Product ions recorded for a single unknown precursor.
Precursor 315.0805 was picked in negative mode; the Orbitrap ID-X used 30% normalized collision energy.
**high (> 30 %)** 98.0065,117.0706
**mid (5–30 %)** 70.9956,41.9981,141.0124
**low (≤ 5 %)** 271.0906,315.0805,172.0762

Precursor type [M-H]-; M(neutral) = 315.0805 + 1.0073 = 316.0878 Da.
Considering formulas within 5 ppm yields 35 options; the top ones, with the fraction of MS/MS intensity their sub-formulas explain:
C16H16N2O3S -1.2 ppm, 100%
C10H17N6O2PS +2.0 ppm, 100%
C8H18ClFN6O2S -2.1 ppm, 100%
C13H17FN2O4S -4.8 ppm, 100%
Fragment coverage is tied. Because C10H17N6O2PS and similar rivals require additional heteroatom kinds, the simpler C16H16N2O3S is chosen (-1.2 ppm; RDBE 10).
Proposed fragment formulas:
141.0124 C5H5N2OS-, loss of C11H10O2
117.0706 C9H9-, loss of C7H6N2O3S
98.0065 C4H4NS-, loss of C12H11NO3
41.9981 CNO-, loss of C15H15NO2S; cyanate
Portions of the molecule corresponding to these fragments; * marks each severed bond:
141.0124 *N(*)C(=O)c1scnc1C
98.0065 *c1scnc1C
Top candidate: (3S,4R)-1-(4-methyl-1,3-thiazole-5-carbonyl)-4-phenylpyrrolidine-3-carboxylic acid, C16H16N2O3S, SMILES Cc1ncsc1C(=O)N1CC(C(=O)O)C(c2ccccc2)C1
